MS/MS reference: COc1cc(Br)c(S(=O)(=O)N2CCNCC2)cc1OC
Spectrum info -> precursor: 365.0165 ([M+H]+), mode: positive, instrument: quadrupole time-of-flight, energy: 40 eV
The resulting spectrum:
Ion at 79.055, int. 44 | Ion at 85.077, int. 1000 "C4H9N2+" | Ion at 86.084, int. 125 "C4H10N2+" | Ion at 106.041, int. 34 "C7H6O+" | Ion at 108.056, int. 157 "C7H8O+" | Ion at 136.051, int. 38 "C8H8O2+" | Ion at 149.038, int. 29 | Ion at 186.975, int. 58 "C7H8BrO+" | Ion at 199.945, int. 46 "C7H5BrO2+" | Ion at 214.971, int. 565 | Ion at 230.964, int. 52
Ion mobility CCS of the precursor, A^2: 174.8
